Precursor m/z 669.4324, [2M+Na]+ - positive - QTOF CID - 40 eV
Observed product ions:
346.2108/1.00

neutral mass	323.2209
formula	C17H29N3O3
precursor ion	C34H58N6NaO6+
fragments	346.2108 C17H29N3NaO3+
